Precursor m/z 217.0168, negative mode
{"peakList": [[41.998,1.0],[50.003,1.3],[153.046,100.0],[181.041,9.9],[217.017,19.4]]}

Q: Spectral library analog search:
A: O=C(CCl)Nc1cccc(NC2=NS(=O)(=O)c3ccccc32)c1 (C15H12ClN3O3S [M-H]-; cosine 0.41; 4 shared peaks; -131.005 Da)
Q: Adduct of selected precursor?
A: [M-H]-
Q: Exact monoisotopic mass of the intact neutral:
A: 218.0247
Q: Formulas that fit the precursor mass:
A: C9H3FN4O2 (+0.3 ppm), C10H7N2O2P (-2.0 ppm), C11H7ClN2O (-2.8 ppm), C6H4F2N4O3 (-4.9 ppm); 8 CHNOPSFCl formulas within 5 ppm
Q: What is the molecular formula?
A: C11H7ClN2O
Q: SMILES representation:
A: Clc1ncoc1-c1c[nH]c2ccccc12
Q: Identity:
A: Streptochlorin
Q: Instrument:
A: Orbitrap ID-X
Q: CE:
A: NCE 15/20/60 merged
